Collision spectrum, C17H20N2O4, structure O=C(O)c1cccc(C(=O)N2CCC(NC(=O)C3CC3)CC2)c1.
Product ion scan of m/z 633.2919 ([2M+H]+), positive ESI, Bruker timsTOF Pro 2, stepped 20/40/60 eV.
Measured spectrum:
LARGE [30-100%] | 317.150 [C17H21N2O4+]
MEDIUM [5-30%] | 149.024 [C8H5O3+]; 231.113 [C13H15N2O2+]; 232.098 [C13H14NO3+]; 249.124 [C13H17N2O3+]; 299.139 [C17H19N2O3+]
Collision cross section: 245.1
